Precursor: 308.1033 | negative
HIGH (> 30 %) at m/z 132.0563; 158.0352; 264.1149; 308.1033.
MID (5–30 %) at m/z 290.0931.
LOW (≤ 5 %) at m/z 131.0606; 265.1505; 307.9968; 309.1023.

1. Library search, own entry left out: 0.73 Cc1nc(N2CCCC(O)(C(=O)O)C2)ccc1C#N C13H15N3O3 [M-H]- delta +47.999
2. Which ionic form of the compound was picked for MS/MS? [M-H]-
3. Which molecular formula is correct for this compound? C17H15N3O3
4. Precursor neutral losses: H2O (water) to 290.0931, CO2 (carbon dioxide) to 264.1149
5. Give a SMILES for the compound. O=C(CCc1ccccc1C(=O)O)Nc1nc2ccccc2[nH]1
6. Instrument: Bruker timsTOF Pro 2
7. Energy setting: 20 eV
8. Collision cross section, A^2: 245.4
